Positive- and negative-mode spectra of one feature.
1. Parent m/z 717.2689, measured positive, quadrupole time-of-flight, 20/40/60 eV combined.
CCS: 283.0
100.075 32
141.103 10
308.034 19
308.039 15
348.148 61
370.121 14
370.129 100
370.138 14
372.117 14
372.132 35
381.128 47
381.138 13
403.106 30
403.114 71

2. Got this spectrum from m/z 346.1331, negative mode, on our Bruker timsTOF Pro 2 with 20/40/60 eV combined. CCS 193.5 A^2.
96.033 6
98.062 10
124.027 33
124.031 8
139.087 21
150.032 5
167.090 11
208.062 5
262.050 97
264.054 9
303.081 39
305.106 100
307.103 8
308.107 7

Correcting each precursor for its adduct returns 347.1398 from 717.2689 as [2M+Na]+; 347.1404 from 346.1331 as [M-H]-.
Which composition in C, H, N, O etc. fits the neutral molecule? C18H22ClN3O2. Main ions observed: from the [2M+Na]+ precursor, 370.129 C18H22ClN3NaO2+; 141.103 C7H13N2O+; 100.075 C5H10NO+. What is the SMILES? Cc1noc(C(C)C)c1NC(=O)NC1CC(c2ccc(Cl)cc2)C1.
